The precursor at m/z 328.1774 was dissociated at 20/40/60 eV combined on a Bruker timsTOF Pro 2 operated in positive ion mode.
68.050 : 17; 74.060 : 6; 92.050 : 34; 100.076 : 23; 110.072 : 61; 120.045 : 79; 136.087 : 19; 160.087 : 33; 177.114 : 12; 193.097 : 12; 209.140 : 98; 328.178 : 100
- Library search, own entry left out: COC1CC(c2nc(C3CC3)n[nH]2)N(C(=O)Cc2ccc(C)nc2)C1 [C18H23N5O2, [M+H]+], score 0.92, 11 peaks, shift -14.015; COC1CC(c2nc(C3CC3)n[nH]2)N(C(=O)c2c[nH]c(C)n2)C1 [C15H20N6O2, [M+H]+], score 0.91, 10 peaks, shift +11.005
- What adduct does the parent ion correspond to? [M+H]+
- Which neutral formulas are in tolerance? C14H30FNO2S2 (-0.2 ppm), C17H21N5O2 (+1.8 ppm), C10H26N5O5P (+9.1 ppm); 30 CHNOPSFCl formulas within 10 ppm
- Composition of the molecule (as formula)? C17H21N5O2
- What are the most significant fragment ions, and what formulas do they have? 209.140 C10H17N4O+, 160.087 C9H10N3+, 120.045 C7H6NO+, 110.072 C5H8N3+, 92.050 C6H6N+
- Can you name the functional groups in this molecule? amide; methoxy; pyridine; pyrrolidine
- Name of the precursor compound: 1-[(2S,4R)-2-(3-cyclopropyl-1H-1,2,4-triazol-5-yl)-4-methoxypyrrolidin-1-yl]-2-(pyridin-3-yl)ethan-1-one
- Which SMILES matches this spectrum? COC1CC(c2nc(C3CC3)n[nH]2)N(C(=O)Cc2cccnc2)C1
